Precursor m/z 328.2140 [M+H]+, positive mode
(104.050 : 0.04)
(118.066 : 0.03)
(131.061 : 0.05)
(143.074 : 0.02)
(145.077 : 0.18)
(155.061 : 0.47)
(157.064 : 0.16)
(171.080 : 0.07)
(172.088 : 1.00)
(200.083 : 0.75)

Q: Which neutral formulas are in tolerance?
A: C18H25N5O (+2.5 ppm), C14H30FNO6 (+3.1 ppm), C13H25F4N5 (+6.5 ppm), C12H30ClN5O3 (+9.2 ppm); 17 CHNOPSFCl formulas within 10 ppm
Q: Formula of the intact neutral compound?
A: C18H25N5O
Q: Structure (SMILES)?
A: CCN(C)C1CCN(C(=O)c2cccc(Nc3cnn(C)c3)c2)C1
Q: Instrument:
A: Bruker timsTOF Pro 2
Q: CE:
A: 40 eV
Q: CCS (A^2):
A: 183.3
